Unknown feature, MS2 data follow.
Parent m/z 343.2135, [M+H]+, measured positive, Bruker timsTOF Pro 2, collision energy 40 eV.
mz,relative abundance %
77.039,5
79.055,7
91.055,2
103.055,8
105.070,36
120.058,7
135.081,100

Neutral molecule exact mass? 342.2056
Key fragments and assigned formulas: 135.081 C9H11O+, 105.070 C8H9+, 103.055 C8H7+, 79.055 C6H7+, 77.039 C6H5+
What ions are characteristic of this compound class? 77.039 = phenyl
So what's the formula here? C19H26N4O2
Count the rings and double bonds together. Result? 9
Molecular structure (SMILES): CCc1c(NC(=O)C(C)C2CC2)nnn1CCc1ccc(OC)cc1
